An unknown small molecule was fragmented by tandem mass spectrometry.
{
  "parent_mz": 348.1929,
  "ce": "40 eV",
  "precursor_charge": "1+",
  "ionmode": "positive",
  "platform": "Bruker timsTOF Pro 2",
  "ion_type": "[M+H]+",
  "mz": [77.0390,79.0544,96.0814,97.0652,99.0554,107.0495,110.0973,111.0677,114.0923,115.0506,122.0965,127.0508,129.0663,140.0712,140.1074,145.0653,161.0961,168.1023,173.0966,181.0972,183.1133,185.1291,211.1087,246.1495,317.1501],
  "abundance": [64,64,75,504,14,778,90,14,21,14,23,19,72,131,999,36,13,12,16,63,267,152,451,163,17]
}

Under [M+H]+, neutral M equals 348.1929 - 1.0073 = 347.1856 Da.
The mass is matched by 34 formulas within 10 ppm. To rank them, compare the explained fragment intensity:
C18H25N3O4 +3.2 ppm, 100%
C11H25N9O2S +1.2 ppm, 99%
C12H26N7O3P +6.2 ppm, 99%
C11H22FN9O3 +7.7 ppm, 99%
C14H27FN5O2P -8.7 ppm, 99%
Looks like C18H25N3O4 is the answer: fragments fit, +3.2 ppm, RDBE 8.
Candidate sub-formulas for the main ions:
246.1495 C15H20NO2+, loss of C3H6N2O2
211.1087 C10H15N2O3+, loss of C8H11NO
185.1291 C9H17N2O2+, loss of C9H9NO2
183.1133 C9H15N2O2+, loss of C9H11NO2
140.1074 C8H14NO+, loss of C10H12N2O3
140.0712 C7H10NO2+, loss of C11H16N2O2
110.0973 C7H12N+, loss of C11H14N2O4
107.0495 C7H7O+, loss of C11H19N3O3
97.0652 C6H9O+, loss of C12H17N3O3
The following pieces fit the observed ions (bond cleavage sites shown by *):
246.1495 *C(C)N1Cc2ccccc2OC2(CCOCC2)C1
107.0495 *Cc1ccccc1O*
97.0652 *CC1(*)CCOCC1
So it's CNC(=O)NC(=O)C(C)N1Cc2ccccc2OC2(CCOCC2)C1, which fits C18H25N3O4.
